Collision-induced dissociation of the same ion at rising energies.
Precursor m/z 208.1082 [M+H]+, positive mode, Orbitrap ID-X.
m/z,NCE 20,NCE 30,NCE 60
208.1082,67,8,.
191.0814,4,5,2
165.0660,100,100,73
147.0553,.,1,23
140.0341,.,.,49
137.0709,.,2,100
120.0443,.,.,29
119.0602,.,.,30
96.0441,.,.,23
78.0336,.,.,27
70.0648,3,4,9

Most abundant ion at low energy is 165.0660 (C8H9N2O2+); at high energy it is 137.0709 (C7H9N2O+).
Question: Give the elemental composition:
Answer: C10H13N3O2
Question: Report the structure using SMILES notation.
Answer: O=C(O)c1ccc(N2CCNCC2)nc1
